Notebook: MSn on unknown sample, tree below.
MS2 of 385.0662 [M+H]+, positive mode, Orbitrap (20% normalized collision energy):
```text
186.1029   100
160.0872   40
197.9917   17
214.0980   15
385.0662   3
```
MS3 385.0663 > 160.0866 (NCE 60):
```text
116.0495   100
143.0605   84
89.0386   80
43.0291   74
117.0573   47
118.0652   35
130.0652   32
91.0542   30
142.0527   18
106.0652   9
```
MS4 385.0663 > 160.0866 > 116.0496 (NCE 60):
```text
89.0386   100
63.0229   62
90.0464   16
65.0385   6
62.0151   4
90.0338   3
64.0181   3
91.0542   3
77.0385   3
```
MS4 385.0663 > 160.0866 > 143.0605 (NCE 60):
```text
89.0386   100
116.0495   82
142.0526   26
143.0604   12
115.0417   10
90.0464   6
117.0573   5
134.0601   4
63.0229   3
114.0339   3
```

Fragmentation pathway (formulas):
C18H18BrN4O+ -(C9H8BrNO)-> C9H10N3+ -(CH4N2)-> C8H6N+
C18H18BrN4O+ -(C9H8BrNO)-> C9H10N3+ -(H3N)-> C9H7N2+
Question: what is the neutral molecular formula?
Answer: C18H17BrN4O
Question: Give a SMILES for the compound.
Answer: c1(C=NNC(=O)C(C)Nc2ccc(Br)cc2)c[nH]c2ccccc12
Question: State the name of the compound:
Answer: 2-(4-bromoanilino)-N'-(1H-indol-3-ylmethylene)propanohydrazide
